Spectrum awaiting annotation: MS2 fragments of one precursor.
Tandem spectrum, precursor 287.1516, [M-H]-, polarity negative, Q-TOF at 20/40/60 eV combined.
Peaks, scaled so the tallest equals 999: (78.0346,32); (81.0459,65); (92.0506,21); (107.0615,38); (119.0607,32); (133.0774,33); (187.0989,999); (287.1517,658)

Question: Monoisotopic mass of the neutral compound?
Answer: 288.1586
Question: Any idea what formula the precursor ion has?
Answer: C15H19N4O2-
Question: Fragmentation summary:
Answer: 187.0989 C10H11N4-; 133.0774 C8H9N2-; 107.0615 C6H7N2-; 81.0459 C4H5N2-; 78.0346 C5H4N-
Question: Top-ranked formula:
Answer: C15H20N4O2
Question: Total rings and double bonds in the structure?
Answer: 8
Question: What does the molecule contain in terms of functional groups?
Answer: carboxylic acid, tertiary amine, pyridine, imidazole
Question: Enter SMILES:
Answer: CCn1ccnc1CN(CCC(=O)O)Cc1cccnc1
Question: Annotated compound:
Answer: 3-{[(1-ethyl-1H-imidazol-2-yl)methyl][(pyridin-3-yl)methyl]amino}propanoic acid
